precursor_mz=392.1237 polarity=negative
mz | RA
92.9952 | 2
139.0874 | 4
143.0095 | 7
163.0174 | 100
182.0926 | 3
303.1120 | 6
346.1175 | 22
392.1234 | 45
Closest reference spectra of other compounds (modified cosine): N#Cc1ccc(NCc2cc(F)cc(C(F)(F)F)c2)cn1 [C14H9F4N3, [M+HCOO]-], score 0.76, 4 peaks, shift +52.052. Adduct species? [M+HCOO]-. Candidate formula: C15H17F4N3O2. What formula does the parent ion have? C16H18F4N3O4-. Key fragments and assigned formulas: 346.1175 C15H16F4N3O2-; 303.1120 C14H15F4N2O-; 163.0174 C7H3F4-. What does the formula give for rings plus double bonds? 7. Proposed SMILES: C(NC(N)=O)C1CCCCN1C(=O)c1ccc(F)c(C(F)(F)F)c1. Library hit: ({1-[4-fluoro-3-(trifluoromethyl)benzoyl]piperidin-2-yl}methyl)urea. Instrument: Bruker timsTOF Pro 2. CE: 20/40/60 eV combined. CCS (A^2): 183.4.
